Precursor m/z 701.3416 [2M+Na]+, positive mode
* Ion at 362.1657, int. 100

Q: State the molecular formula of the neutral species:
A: C17H23F2N3O2
Q: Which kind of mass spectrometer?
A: Bruker timsTOF Pro 2
Q: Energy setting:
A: stepped 20/40/60 eV
Q: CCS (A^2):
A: 249.7
